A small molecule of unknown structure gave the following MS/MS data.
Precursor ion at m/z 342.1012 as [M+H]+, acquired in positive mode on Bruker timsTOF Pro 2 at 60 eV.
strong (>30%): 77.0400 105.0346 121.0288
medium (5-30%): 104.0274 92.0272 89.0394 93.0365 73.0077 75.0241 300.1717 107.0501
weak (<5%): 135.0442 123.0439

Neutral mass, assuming [M+H]+: 342.1012 - 1.0073 = 341.0939 Da.
Of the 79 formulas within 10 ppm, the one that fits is C15H19NO6S (+1.8 ppm, RDBE 7).
Formulas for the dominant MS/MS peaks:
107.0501 C7H7O+, loss of C8H13NO5S
105.0346 C7H5O+, loss of C8H15NO5S; benzoyl
89.0394 C7H5+, loss of C8H15NO6S
77.0400 C6H5+, loss of C9H15NO6S; phenyl
75.0241 C6H3+, loss of C9H17NO6S
73.0077 C6H+, loss of C9H19NO6S
Substructures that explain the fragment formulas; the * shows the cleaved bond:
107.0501 *C(=O)c1ccc(*)cc1
105.0346 *C(=O)c1ccc(*)cc1
77.0400 *c1ccc(*)cc1
75.0241 *c1ccc(*)cc1
These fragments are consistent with 1-[4-(2-methoxyethanesulfonyl)benzoyl]pyrrolidine-2-carboxylic acid, C15H19NO6S (COCCS(=O)(=O)c1ccc(C(=O)N2CCCC2C(=O)O)cc1).
